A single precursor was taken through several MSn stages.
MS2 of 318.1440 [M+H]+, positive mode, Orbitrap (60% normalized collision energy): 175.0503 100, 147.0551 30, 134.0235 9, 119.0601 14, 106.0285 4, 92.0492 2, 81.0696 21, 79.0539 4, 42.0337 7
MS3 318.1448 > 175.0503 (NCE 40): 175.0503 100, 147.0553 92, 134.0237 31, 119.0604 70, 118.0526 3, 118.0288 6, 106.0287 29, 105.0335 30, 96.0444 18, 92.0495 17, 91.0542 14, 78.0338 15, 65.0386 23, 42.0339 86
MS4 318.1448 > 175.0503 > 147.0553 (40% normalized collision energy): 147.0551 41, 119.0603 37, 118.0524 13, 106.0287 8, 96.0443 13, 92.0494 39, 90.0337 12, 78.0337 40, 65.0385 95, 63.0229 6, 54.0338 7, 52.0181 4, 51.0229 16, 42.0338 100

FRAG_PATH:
C16H20N3O4+ -(C7H13NO2)-> C9H7N2O2+ -(CO)-> C8H7N2O+
- Determine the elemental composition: C16H19N3O4
- Identity: 4-[3-(furan-2-yl)-1-methyl-1H-pyrazole-4-amido]cyclohexane-1-carboxylic acid
- Elucidated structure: Cn1cc(C(=O)NC2CCC(C(=O)O)CC2)c(-c2ccco2)n1
